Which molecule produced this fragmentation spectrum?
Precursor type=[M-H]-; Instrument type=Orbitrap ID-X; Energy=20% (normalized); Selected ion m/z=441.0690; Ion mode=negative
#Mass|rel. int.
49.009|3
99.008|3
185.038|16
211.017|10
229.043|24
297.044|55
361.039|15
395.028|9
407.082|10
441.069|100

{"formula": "C20H18N4O4S2", "smiles": "CCOC(=O)Cc1csc(NC(=O)c2sc3nc4ccc(OC)cc4cc3c2N)n1", "name": "ethyl (2-{[(3-amino-6-methoxythieno[2,3-b]quinolin-2-yl)carbonyl]amino}-1,3-thiazol-4-yl)acetate"}
